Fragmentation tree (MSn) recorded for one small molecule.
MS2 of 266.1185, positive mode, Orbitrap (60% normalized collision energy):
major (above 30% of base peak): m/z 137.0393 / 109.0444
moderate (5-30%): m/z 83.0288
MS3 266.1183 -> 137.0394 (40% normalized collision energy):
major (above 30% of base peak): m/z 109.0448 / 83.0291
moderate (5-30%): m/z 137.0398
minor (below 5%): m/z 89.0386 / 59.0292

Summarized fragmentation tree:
C14H17FNO3+ -(C6H11NO2)-> C8H6FO+
Question: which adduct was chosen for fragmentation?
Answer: [M+H]+
Question: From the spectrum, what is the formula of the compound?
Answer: C14H16FNO3
Question: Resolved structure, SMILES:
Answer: Fc1cc(C)ccc1C(=O)N1CCC(C)(C(=O)O)C1
Question: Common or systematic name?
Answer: 1-(2-fluoro-4-methylbenzoyl)-3-methylpyrrolidine-3-carboxylic acid
